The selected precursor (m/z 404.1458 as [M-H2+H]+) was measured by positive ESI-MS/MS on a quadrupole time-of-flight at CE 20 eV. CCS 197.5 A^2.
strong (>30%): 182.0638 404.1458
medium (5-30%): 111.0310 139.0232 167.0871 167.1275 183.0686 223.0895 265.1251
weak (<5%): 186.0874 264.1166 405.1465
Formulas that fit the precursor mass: C20H27N3O2S2 (-0.7 ppm), C15H30F2NO5PS (-2.1 ppm), C12H28N3O10P (+7.3 ppm); 129 CHNOPSFCl formulas within 10 ppm. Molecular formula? C20H27N3O2S2. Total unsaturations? 9. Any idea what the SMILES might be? C(CNC(=O)c1csc(C)c1C)N1CCN(C(=O)c2csc(C)c2C)CC1.
